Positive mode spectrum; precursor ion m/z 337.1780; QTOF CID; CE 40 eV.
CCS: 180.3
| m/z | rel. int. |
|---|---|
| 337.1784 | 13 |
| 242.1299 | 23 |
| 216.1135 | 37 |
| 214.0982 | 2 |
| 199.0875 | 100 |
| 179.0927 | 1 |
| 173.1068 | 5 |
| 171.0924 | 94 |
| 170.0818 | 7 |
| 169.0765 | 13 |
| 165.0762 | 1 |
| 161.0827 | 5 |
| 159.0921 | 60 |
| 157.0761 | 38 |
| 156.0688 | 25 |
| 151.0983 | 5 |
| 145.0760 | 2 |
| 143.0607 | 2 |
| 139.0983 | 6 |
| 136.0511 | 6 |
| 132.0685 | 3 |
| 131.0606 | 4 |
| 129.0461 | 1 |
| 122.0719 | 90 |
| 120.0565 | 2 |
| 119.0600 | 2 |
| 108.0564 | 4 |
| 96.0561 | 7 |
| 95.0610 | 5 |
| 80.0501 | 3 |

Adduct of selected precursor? [M+H]+
Formula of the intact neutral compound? C18H20N6O
Predicted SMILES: O=C(Cn1c(C2CC2)nc2ccccc21)NCCNc1ncccn1
